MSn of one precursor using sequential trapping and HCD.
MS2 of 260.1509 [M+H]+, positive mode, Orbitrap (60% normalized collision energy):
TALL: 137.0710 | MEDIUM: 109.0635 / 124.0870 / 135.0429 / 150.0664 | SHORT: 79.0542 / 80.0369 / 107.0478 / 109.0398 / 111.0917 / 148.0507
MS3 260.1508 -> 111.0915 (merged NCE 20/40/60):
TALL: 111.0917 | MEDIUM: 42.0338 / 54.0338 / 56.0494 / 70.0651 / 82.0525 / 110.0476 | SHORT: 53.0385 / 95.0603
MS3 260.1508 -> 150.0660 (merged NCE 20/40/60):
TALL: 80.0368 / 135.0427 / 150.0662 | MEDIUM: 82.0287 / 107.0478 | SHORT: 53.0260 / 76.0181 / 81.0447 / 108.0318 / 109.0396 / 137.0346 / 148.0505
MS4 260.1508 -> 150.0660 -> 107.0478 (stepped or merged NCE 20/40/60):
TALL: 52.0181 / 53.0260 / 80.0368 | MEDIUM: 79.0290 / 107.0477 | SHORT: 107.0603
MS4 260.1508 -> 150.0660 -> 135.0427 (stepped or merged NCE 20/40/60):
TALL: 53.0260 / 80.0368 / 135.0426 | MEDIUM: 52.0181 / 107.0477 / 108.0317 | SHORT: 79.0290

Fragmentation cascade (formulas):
C13H18N5O+ -(C7H7N3O)-> C6H11N2+
C13H18N5O+ -(C6H10N2)-> C7H8N3O+ -(C2H3O)-> C5H5N3+
C13H18N5O+ -(C6H10N2)-> C7H8N3O+ -(CH3)-> C6H5N3O+
Proposed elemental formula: C13H17N5O. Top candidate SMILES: CNc1ccc(NC(=O)c2c(C)nn(C)c2C)cn1.
